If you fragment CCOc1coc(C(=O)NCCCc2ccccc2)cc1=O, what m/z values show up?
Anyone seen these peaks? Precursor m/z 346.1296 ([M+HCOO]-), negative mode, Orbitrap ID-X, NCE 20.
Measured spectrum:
LARGE [over 30%]: 44.998,139.039,300.124
MEDIUM [5 to 30%]: 183.029
SMALL [up to 5%]: 110.001,157.050
